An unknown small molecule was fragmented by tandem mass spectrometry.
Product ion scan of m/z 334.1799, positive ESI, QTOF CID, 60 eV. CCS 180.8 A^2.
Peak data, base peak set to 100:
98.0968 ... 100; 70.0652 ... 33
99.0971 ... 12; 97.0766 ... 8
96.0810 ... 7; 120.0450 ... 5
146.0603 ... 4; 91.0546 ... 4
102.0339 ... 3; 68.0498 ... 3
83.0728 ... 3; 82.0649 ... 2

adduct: [M+H]+
formula: C17H24ClN5
smiles: Cc1c(Cl)cnc(N2CCN(C3CCCN(C)C3)CC2)c1C#N
